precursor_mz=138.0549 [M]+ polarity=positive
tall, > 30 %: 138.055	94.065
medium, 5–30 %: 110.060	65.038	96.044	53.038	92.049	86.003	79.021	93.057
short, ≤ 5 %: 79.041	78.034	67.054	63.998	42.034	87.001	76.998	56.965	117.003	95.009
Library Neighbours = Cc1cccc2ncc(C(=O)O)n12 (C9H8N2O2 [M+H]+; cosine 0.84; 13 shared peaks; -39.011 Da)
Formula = C7H8NO2+
Fragments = 110.060 C6H8NO+; 96.044 C5H6NO+; 94.065 C6H8N+
Class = Organoheterocyclic compounds > Pyridines and derivatives > Pyridinecarboxylic acids and derivatives
Np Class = Alkaloids; Nicotinic acid alkaloids
Smiles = c1cc[n+](C)cc1C(=O)O
Name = Trigonelline
Reported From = Coffea arabica, Schumanniophyton magnificum and 35 more
Instrument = Orbitrap ID-X
Collision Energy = stepped or merged NCE 20/45/60
